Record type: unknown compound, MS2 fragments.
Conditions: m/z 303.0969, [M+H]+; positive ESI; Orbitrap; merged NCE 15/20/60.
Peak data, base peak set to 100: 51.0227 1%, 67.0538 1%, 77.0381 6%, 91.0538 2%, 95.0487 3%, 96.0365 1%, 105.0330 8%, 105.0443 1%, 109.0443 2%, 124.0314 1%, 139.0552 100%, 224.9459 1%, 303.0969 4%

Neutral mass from [M+H]+: 303.0969 - 1.0073 = 302.0896 Da.
Even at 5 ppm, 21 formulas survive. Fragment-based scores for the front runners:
C13H16F2N2O2S -1.4 ppm, 100%
C16H15FN2OS +2.4 ppm, 100%
C15H17ClF2O2 +3.7 ppm, 99%
C14H17F2O3P +4.3 ppm, 99%
Candidates C16H15FN2OS and C13H16F2N2O2S share identical fragment coverage; final call C16H15FN2OS (+2.4 ppm, RDBE 10).
So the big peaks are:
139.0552 C8H8FO+, loss of C8H8N2S
105.0330 C7H5O+, loss of C9H11FN2S
77.0381 C6H5+, loss of C10H11FN2OS; phenyl
All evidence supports C16H15FN2OS with the connectivity COc1ccc(CSc2nc3ccccc3n2C)cc1F.
